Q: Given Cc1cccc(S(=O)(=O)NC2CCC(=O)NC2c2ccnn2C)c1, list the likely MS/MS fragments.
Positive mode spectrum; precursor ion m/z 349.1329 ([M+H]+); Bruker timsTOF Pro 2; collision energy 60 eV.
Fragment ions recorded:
mz <- c(83.0612, 91.0548, 95.0608, 106.0654, 107.0604, 109.0762, 121.0766, 122.0783, 133.0765, 134.0731, 148.0871, 150.1026)
intensity <- c(29, 68, 37, 14, 21, 21, 32, 19, 32, 27, 100, 51)
ann <- c("C4H7N2+", "C7H7+", "C5H7N2+", "C7H8N+", "C6H7N2+", "C6H9N2+", "C7H9N2+", NA, "C8H9N2+", NA, "C8H10N3+", "C8H12N3+")
CCS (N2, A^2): 182.1
